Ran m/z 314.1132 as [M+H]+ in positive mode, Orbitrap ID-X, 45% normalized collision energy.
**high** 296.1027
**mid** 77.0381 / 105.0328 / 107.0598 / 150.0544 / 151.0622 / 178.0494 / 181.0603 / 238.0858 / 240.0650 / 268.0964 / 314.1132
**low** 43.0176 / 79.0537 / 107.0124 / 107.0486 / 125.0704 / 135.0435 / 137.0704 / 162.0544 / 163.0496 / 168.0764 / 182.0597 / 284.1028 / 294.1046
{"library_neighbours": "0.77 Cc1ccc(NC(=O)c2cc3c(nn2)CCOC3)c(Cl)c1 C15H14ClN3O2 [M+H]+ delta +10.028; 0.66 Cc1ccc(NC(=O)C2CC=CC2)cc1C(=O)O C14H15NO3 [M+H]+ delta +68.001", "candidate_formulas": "C8H16F5N3O4 (-0.6 ppm), C16H15N3O4 (-1.1 ppm), C11H24ClN3OS2 (+3.2 ppm), C9H12F5N7 (-4.8 ppm); 23 CHNOPSFCl formulas within 5 ppm", "formula": "C16H15N3O4", "smiles": "O=C(Nc1ccc2c(c1)OCCO2)c1cc2c(nn1)CCOC2"}
